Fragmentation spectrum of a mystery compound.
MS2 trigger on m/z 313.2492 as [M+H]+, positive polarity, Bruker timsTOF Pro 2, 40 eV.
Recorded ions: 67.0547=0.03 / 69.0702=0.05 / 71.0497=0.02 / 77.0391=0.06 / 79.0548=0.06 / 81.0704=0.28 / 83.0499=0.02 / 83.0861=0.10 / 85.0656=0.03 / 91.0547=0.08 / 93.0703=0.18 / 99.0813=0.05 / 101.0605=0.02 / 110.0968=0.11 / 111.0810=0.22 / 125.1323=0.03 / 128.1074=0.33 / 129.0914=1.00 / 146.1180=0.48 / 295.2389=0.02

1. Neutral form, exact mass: 312.2413
2. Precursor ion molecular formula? C17H33N2O3+
3. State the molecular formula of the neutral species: C17H32N2O3
4. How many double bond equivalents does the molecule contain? 3
5. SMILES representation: N(CC1(CO)CCOCC1)C(=O)NCC1(CC)CCCCC1
